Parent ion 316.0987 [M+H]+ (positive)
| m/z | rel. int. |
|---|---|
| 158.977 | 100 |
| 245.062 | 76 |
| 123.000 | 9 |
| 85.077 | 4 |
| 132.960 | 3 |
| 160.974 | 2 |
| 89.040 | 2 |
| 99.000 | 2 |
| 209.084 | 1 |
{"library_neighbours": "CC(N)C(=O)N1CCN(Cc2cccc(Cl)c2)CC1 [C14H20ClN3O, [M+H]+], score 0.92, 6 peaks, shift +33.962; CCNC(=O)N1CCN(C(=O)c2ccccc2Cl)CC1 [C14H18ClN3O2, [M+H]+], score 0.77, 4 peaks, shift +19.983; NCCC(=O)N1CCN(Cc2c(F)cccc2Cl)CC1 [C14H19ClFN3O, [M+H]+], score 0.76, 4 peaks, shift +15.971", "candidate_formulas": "C10H11F6N5 (-1.4 ppm), C8H16F2N5O4P (+2.0 ppm), C10H22NO6PS (+2.8 ppm), C14H19Cl2N3O (+2.9 ppm), C10H17N7OS2 (-6.9 ppm); 53 CHNOPSFCl formulas within 10 ppm", "formula": "C14H19Cl2N3O", "smiles": "CCNC(=O)N1CCN(Cc2ccc(Cl)c(Cl)c2)CC1", "name": "4-[(3,4-dichlorophenyl)methyl]-N-ethylpiperazine-1-carboxamide", "instrument": "Bruker timsTOF Pro 2", "collision_energy": "20/40/60 eV combined", "ccs": "172.5"}
